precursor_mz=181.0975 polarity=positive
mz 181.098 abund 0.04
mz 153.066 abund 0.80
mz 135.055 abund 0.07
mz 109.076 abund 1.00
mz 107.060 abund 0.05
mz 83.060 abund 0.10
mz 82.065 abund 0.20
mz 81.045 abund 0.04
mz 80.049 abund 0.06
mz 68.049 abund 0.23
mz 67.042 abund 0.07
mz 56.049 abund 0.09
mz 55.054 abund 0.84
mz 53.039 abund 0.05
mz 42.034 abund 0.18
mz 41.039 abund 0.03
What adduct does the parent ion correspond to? [M+H]+
Elemental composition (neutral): C9H12N2O2
Connectivity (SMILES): Cn1ncc(C2CCC2)c1C(=O)O
MS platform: Orbitrap ID-X
CE: NCE 45%
